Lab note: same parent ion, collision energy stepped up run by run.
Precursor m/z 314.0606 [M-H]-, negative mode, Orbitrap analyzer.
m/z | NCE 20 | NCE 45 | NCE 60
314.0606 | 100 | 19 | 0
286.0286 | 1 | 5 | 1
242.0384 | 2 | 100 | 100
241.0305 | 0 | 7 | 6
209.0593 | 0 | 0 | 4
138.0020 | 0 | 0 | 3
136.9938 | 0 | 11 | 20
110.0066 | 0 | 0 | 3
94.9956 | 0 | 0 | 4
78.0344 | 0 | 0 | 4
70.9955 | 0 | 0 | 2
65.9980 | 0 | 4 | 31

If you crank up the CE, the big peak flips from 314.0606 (C15H12N3O3S-) to 242.0384 (C12H8N3OS-).
- Key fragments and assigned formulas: 242.0384 C12H8N3OS-
- From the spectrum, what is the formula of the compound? C15H13N3O3S
- Connectivity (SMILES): CCOC(=O)c1sc2nc(-c3ccncc3)[nH]c(=O)c2c1C
